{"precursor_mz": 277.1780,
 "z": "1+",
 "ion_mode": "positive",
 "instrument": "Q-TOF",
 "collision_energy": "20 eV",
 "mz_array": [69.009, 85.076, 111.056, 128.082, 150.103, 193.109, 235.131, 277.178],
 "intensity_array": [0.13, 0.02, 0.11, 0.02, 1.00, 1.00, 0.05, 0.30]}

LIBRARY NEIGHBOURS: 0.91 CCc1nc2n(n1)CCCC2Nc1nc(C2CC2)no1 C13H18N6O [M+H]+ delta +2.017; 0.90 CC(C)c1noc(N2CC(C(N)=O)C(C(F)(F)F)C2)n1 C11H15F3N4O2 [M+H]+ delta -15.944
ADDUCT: [M+H]+
FORMULA: C13H20N6O
FRAGMENTS: 235.131 C10H15N6O+, 150.103 C8H12N3+, 111.056 C5H7N2O+, 69.009 C2HN2O+
SMILES: CCc1nc2n(n1)CCCC2Nc1nc(C(C)C)no1
